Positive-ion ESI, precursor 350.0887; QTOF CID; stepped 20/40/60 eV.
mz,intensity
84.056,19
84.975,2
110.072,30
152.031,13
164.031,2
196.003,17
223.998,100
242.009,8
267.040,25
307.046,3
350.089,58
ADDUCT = [M+H]+
FORMULA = C15H13F2N5OS
SMILES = O=C(NC(C)c1nncn1C)c1csc(-c2c(F)cccc2F)n1
NAME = 2-(2,6-difluorophenyl)-N-[1-(4-methyl-4H-1,2,4-triazol-3-yl)ethyl]-1,3-thiazole-4-carboxamide
